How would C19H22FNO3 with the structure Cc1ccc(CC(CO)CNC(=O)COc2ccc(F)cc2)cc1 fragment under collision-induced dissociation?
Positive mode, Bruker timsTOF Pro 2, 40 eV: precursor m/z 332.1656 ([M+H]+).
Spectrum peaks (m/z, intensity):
77.0389|0.057;79.0545|0.058;91.0545|0.058;95.0300|0.153;97.0455|0.140;98.0607|0.045;103.0543|0.041;105.0706|0.978;117.0705|0.170;125.0406|0.427;128.0627|0.044;129.0707|0.221;130.0781|0.257;143.0860|0.097;144.0939|0.106;145.1019|1.000
